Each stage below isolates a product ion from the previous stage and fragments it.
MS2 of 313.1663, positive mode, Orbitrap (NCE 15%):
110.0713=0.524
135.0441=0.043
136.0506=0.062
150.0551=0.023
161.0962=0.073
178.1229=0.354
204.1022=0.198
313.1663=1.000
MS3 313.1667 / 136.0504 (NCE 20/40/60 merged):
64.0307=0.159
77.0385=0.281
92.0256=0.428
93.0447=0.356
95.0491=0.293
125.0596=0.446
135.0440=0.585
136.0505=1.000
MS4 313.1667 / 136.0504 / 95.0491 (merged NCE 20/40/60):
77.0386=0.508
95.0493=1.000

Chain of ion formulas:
C17H21N4O2+, minus C11H15NO gives C6H6N3O+
How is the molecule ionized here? [M+H]+
MolecularFormula: C17H20N4O2
Proposed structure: COc1ccc(C2CCCN2C(=O)Nc2ccnc(C)n2)cc1
